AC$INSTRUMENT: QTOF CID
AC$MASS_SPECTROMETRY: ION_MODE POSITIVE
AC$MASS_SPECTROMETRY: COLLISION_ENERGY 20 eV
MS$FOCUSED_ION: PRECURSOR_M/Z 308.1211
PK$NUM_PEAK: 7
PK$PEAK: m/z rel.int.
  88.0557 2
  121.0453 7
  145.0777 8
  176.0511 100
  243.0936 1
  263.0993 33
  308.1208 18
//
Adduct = [M+H]+
Neutral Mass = 307.1132
Candidate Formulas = C17H19ClFNO (-0.3 ppm), C15H15F2N3O2 (+1.9 ppm), C11H22N3O3PS (+6.1 ppm); 39 CHNOPSFCl formulas within 10 ppm
Formula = C15H15F2N3O2
Smiles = NC(=O)C1CC(F)CN1Cc1ncc(-c2cccc(F)c2)o1
Name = (2S,4R)-4-fluoro-1-{[5-(3-fluorophenyl)-1,3-oxazol-2-yl]methyl}pyrrolidine-2-carboxamide
